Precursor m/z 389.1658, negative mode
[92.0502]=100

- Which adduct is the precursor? [M+HCOO]-
- What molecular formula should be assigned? C18H24N4OS
- Can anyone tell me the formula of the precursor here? C19H25N4O3S-
- Annotate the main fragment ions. 92.0502 C6H6N-
- Substructure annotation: tertiary amine; urea; benzene ring; piperidine; thiazole
- Which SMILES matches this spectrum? Cc1nc(CN2CCC(CNC(=O)Nc3ccccc3)CC2)cs1
- MS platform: Bruker timsTOF Pro 2
- CE: 40 eV
- CCS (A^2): 206.0
